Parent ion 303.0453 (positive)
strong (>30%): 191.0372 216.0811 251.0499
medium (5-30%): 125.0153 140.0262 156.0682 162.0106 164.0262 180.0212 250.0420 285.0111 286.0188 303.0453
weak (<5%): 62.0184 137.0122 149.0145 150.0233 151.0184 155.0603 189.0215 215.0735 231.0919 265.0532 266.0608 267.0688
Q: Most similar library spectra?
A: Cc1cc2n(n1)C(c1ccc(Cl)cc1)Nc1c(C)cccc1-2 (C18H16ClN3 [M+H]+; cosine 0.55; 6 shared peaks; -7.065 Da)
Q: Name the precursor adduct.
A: [M+H]+
Q: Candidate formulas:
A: C13H15ClO4S (+0.2 ppm), C16H12Cl2N2 (+0.9 ppm), C10H16ClFO5S (-3.6 ppm), C11H14N2O4S2 (-4.9 ppm); 37 CHNOPSFCl formulas within 5 ppm
Q: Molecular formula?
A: C16H12Cl2N2
Q: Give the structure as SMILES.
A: Nc1nc2cc(Cl)ccc2cc1Cc1ccc(Cl)cc1
Q: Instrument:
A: Orbitrap ID-X
Q: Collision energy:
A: NCE 60%
